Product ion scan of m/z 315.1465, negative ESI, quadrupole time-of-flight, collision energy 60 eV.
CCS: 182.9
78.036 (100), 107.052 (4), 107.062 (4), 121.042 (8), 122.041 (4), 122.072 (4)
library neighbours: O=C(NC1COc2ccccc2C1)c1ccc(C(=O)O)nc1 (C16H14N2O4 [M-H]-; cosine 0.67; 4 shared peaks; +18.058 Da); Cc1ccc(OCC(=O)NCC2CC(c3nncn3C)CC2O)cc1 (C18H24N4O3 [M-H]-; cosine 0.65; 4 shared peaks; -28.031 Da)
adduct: [M-H]-
formula: C16H20N4O3
groups: carboxylic acid, amide, pyridine, pyrazole
smiles: CCC(NC(=O)c1cccc(C(=O)O)n1)c1c(C)nn(C)c1C
name: 6-{[1-(1,3,5-trimethyl-1H-pyrazol-4-yl)propyl]carbamoyl}pyridine-2-carboxylic acid
